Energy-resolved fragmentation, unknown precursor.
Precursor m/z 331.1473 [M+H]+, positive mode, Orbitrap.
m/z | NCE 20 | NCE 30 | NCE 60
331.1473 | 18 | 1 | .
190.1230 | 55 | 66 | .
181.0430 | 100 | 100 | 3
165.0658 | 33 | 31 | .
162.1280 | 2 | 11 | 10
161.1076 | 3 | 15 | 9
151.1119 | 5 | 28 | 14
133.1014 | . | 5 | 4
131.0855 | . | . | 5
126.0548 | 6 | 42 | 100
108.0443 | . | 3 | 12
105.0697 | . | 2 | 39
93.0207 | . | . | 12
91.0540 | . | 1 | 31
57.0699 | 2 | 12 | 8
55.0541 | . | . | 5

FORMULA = C18H22N2O2S
CLASS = Phenylpropanes
SMILES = COc1cccc(N(C)C(=S)Oc2cccc(C(C)(C)C)c2)n1
NAME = Pyributicarb
